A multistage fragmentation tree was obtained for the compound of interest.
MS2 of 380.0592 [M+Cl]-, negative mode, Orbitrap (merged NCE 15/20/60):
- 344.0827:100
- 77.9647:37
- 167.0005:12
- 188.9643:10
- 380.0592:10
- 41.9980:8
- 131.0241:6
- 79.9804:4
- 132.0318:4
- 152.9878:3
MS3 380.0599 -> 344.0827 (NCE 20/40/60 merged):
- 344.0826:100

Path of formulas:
C14H20Cl2N3O3S- -(ClH)-> C14H19ClN3O3S-
formula	C14H20ClN3O3S
class	Benzenoids > Benzene and substituted derivatives > Benzenesulfonamides
smiles	CC1CCCC(C)N1NC(=O)c1ccc(Cl)c(S(N)(=O)=O)c1
name	clopamide
